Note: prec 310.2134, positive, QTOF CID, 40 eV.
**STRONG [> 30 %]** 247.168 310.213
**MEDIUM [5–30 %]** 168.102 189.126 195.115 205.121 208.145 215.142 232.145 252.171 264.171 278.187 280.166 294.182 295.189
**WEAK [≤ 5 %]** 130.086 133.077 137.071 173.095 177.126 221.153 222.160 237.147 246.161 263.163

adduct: [M+H]+
formula: C16H27N3O3
fragments: 295.189 C15H25N3O3+; 294.182 C15H24N3O3+; 280.166 C14H22N3O3+; 278.187 C15H24N3O2+; 252.171 C13H22N3O2+
smiles: COCc1cc(N2CC(OC)CC2CO)nc(C(C)(C)C)n1
